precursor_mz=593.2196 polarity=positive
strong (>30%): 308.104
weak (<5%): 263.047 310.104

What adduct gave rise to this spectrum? [2M+Na]+
Monoisotopic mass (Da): 285.1147
Which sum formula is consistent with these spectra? C12H19N3O3S
Peak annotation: 308.104 C12H19N3NaO3S+
Which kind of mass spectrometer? Bruker timsTOF Pro 2
Collision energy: 20/40/60 eV combined
Collision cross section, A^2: 230.7
